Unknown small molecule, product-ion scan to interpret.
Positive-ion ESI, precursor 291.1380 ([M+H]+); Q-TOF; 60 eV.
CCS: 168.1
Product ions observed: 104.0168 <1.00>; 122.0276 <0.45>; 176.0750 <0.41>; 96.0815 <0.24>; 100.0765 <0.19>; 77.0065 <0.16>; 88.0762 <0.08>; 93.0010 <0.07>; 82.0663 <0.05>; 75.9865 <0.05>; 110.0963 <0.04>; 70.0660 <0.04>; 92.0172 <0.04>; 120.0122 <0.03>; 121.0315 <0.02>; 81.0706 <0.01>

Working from [M+H]+: M = 291.1380 - 1.0073 = 290.1307 Da.
With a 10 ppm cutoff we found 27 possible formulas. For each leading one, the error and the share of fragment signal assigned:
C10H16F2N6O2 +1.5 ppm, 56%
C12H22N2O4S +2.4 ppm, 100%
C10H19FN6OS -6.2 ppm, 85%
best_formula=C12H22N2O4S ppm_error=+2.4 rdbe=3
Assign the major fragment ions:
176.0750 C7H14NO2S+, loss of C5H9NO2
122.0276 C3H8NO2S+, loss of C9H15NO2
104.0168 C3H6NOS+, loss of C9H17NO3
100.0765 C5H10NO+, loss of C7H13NO3S; methylene-morpholinium
96.0815 C6H10N+, loss of C6H13NO4S
93.0010 C2H5O2S+, loss of C10H18N2O2
88.0762 C4H10NO+, loss of C8H13NO3S
82.0663 C5H8N+, loss of C7H15NO4S
77.0065 C2H5OS+, loss of C10H18N2O3
Observed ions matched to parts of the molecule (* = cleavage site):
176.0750 *CN1CCS(=O)(=O)CCC1C
88.0762 *N1CCOCC1
Taken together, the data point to CC1CCS(=O)(=O)CCN1CC(=O)N1CCOCC1 (C12H22N2O4S).
